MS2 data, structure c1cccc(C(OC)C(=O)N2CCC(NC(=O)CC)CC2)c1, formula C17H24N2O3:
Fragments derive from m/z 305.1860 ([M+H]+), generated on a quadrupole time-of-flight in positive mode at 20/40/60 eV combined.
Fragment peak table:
MZ	INTENSITY (%)
82.065	19
91.055	40
118.066	7
120.081	10
121.065	3
126.092	12
140.107	13
172.112	4
189.139	4
200.108	8
245.165	100
273.161	31
CCS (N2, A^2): 170.8
